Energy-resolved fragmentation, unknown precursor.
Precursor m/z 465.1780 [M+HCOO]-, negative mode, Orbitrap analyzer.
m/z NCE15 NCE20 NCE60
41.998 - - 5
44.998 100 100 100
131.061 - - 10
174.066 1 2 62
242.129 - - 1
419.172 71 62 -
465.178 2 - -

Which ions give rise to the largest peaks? 419.172 C23H23N4O4-; 44.998 CHO2-
Determine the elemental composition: C23H24N4O4
Which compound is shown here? N-[(2H-1,3-BENZODIOXOL-5-YL)METHYL]-1-[3-(2-METHYLPHENYL)-1,2,4-OXADIAZOL-5-YL]PIPERIDINE-4-CARBOXAMIDE
Inferred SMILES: Cc1ccccc1-c1noc(N2CCC(C(=O)NCc3ccc4c(c3)OCO4)CC2)n1
